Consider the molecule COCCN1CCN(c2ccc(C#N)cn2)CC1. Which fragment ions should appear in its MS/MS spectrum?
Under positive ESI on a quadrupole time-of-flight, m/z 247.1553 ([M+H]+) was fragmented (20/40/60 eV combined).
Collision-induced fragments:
Mass;intensity
76.0184;5
102.0920;7
103.0297;33
119.0610;8
120.0567;5
144.0566;5
146.0721;100
156.0562;3
157.0641;3
172.0879;46
174.1029;2
186.0907;2
215.1301;8
247.1563;45
